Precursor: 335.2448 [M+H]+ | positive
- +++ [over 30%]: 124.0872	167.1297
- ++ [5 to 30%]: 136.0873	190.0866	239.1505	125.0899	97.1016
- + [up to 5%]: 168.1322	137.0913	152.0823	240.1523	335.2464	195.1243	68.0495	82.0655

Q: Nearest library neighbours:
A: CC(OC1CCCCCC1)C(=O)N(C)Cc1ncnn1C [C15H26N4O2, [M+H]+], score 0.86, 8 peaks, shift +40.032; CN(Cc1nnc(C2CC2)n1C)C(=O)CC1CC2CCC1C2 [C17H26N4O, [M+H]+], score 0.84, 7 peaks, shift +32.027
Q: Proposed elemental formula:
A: C18H30N4O2
Q: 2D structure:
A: CC(OC1CCCCCC1)C(=O)N(C)Cc1nnc(C2CC2)n1C
Q: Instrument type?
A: Bruker timsTOF Pro 2
Q: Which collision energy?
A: 40 eV
Q: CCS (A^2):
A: 186.6
